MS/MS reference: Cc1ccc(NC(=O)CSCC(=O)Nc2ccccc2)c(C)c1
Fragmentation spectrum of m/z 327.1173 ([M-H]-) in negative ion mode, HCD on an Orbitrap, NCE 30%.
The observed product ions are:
# s (above 30% of base peak)
164.017 [C8H6NOS-]	192.048 [C10H10NOS-]	158.060	293.129	92.050 [C6H6N-]
# m (5-30%)
120.081 [C8H10N-]	136.022 [C7H6NS-]	200.071	172.040	165.024 [C8H7NOS-]	41.003 [C2HO-]	174.091	146.060 [C9H8NO-]
